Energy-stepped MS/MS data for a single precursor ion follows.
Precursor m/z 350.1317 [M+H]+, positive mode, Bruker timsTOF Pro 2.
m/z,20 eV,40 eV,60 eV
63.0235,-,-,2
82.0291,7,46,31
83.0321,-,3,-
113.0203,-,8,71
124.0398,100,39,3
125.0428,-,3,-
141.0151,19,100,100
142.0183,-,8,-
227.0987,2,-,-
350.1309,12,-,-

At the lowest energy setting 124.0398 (C6H6NO2+) is the base peak; at the highest, 141.0151 (C7H3F2O+) is.
- What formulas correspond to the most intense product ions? 141.0151 C7H3F2O+; 124.0398 C6H6NO2+; 113.0203 C6H3F2+; 82.0291 C4H4NO+
- Best-fit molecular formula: C17H17F2N3O3
- Tentative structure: Cc1noc(C)c1C(=O)N1CCN(C(=O)c2ccc(F)cc2F)CC1
